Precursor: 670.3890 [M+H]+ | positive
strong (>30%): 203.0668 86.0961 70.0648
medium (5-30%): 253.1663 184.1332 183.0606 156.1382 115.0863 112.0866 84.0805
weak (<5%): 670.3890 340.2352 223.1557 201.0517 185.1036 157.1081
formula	C35H49F2N7O4
precursor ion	C35H50F2N7O4+
fragments	203.0668 C13H9F2+; 184.1332 C10H18NO2+; 183.0606 C13H8F+; 156.1382 C9H18NO+; 112.0866 C5H10N3+; 86.0961 C5H12N+; 84.0805 C5H10N+; 70.0648 C4H8N+
smiles	CCC(CC)(NC(=O)C(C)C)C(=O)NC(CCCN=C(N)N)C(=O)NC1(C(=O)NC(c2ccc(F)cc2)c2ccc(F)cc2)CCCC1
instrument	Orbitrap ID-X
collision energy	stepped or merged NCE 20/45/60
